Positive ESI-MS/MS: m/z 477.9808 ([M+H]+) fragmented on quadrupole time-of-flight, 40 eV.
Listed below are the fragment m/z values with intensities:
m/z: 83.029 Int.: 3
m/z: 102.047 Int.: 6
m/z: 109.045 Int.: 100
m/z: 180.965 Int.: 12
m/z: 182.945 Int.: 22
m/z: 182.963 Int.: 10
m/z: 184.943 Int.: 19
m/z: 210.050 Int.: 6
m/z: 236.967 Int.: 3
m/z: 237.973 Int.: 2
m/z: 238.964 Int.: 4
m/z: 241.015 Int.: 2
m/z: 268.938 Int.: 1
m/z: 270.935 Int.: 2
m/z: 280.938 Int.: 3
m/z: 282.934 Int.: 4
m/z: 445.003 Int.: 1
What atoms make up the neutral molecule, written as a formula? C18H13BrFN5OS2. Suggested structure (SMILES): Fc1ccc(CNc2nnc(SCc3nnc(-c4ccc(Br)cc4)o3)s2)cc1.
